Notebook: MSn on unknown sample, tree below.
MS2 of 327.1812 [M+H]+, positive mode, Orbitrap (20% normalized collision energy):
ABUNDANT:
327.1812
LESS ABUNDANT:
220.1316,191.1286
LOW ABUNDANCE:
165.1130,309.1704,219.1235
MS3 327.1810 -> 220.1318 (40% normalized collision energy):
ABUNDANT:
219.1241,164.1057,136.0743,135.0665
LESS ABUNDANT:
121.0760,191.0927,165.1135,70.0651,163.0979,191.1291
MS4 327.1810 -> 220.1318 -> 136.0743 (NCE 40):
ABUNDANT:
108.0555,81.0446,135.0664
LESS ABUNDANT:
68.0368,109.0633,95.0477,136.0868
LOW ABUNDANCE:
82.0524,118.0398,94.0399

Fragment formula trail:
C18H23N4O2+ -(C7H7O)-> C11H16N4O+ -(C5H8O)-> C6H8N4+
- Top-ranked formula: C18H22N4O2
- Which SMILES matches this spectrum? Cc1cccc(OC(C)C(=O)Nc2cc(N3CCCC3)ncn2)c1
